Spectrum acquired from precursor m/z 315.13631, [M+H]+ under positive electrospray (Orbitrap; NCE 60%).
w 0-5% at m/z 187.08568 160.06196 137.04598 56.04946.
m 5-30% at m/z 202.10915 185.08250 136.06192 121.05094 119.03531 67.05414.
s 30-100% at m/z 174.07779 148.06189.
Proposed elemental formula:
C15H15FN6O
SMILES:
Fc1ccc(OCC2CCN(c3ncnc4nc[nH]c34)C2)nc1
